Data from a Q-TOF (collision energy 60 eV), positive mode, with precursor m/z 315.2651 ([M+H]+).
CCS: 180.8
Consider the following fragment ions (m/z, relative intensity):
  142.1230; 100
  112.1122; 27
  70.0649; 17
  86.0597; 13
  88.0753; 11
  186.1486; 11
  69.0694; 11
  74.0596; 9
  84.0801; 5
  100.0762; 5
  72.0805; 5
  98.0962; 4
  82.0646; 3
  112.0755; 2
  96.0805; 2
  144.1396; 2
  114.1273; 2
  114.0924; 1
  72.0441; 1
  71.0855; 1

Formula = C17H34N2O3
Smiles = O1CCN(CC(O)CN2CCOC(C)(CC)C2)CC1(C)CC
